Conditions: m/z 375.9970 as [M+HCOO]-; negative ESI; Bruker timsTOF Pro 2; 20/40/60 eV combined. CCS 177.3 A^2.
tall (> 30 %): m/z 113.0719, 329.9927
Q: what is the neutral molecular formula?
C11H14BrN3O2S
Key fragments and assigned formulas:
329.9927 C11H13BrN3O2S-, 113.0719 C5H9N2O-
Which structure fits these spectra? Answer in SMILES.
NC(=O)C1CCN(C(=O)NCc2cc(Br)cs2)C1
